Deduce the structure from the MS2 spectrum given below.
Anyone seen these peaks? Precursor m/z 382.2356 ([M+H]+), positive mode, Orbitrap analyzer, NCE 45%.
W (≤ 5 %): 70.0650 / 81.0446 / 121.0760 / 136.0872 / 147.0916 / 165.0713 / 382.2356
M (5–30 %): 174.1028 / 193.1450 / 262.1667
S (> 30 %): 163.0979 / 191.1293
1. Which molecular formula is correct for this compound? C20H27N7O
2. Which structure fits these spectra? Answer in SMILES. Cc1nc(C(=O)N2CCn3nc(C4CC4)cc3C2)nc(N2CCC(N)C2)c1C
